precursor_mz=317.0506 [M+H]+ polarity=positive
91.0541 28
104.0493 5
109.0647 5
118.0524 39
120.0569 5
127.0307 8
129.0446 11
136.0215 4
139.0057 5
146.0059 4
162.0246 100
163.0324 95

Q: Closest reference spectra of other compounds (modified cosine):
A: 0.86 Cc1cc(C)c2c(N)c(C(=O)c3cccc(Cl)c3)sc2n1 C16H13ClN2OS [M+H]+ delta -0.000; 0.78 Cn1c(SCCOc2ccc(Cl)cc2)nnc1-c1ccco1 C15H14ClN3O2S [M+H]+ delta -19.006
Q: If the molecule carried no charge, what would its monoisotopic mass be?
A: 316.0437
Q: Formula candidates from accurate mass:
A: C16H13ClN2OS (-1.2 ppm), C9H15ClF5O2P (+4.7 ppm), C19H6F2N2O (-4.7 ppm); 39 CHNOPSFCl formulas within 5 ppm
Q: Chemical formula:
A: C16H13ClN2OS
Q: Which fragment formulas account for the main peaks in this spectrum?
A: 163.0324 C8H7N2S+; 162.0246 C8H6N2S+; 91.0541 C7H7+
Q: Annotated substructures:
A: thioether; benzene ring; pyrimidine; aryl chloride
Q: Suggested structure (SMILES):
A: Clc1ccc(OCCSc2ncnc3ccccc23)cc1
Q: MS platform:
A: Orbitrap ID-X
Q: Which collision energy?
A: NCE 60
